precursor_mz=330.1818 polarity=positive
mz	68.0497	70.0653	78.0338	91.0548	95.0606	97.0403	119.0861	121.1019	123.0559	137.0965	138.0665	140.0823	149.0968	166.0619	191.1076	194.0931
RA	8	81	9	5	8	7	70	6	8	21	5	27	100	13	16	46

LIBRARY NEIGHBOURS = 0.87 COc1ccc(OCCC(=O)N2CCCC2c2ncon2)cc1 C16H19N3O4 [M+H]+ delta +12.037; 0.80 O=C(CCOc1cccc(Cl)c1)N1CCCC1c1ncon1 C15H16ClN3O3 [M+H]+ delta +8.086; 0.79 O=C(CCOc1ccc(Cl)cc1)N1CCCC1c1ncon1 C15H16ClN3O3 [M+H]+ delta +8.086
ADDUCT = [M+H]+
NEUTRAL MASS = 329.1739
CANDIDATE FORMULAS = C10H25ClFN7O2 (+0.9 ppm), C18H23N3O3 (+1.8 ppm), C12H25F2N3O5 (-5.2 ppm), C18H26ClF2N (+7.1 ppm), C12H28ClN3O5 (+8.4 ppm); 36 CHNOPSFCl formulas within 10 ppm
FORMULA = C18H23N3O3
DIAGNOSTIC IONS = 70.0653 = pyrrolinium (proline/pyrrolidine immonium)
SMILES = Cc1cc(C)c(C)c(OCCC(=O)N2CCCC2c2ncon2)c1
INSTRUMENT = Bruker timsTOF Pro 2
COLLISION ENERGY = 40 eV
CCS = 183.0
